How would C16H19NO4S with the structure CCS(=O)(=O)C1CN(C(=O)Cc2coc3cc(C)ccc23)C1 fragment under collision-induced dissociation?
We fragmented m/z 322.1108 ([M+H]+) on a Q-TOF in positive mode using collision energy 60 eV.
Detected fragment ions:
91.055|34
101.039|3
115.055|62
117.071|27
130.064|2
145.065|100
146.060|2
Ion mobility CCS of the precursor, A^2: 176.8
